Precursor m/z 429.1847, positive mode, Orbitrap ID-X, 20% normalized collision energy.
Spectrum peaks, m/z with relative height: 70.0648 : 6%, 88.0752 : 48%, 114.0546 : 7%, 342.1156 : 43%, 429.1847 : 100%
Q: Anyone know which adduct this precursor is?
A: [M+H]+
Q: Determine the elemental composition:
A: C21H22F2N6O2
Q: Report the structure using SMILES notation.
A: O=C(Nc1cnn2ccc(N3CCCC3c3cc(F)ccc3F)nc12)N1CCC(O)C1
Q: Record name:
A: Larotrectinib
